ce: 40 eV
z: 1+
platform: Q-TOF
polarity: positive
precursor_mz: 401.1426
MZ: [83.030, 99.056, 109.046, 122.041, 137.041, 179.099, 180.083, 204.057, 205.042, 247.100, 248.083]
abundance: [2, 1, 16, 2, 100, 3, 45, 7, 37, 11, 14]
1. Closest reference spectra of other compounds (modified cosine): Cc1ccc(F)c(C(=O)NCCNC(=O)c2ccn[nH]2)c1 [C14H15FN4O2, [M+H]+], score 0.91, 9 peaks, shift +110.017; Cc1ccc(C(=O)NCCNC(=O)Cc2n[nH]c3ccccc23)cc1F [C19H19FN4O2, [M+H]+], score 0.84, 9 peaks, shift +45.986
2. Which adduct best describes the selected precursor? [M+H]+
3. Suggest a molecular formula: C20H18F2N4O3
4. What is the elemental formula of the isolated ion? C20H19F2N4O3+
5. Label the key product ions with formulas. 248.083 C12H11FN3O2+; 204.057 C10H7FN3O+
6. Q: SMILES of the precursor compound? Cc1ccc(C(=O)NCCNC(=O)c2nn(-c3ccc(F)cc3)cc2O)cc1F
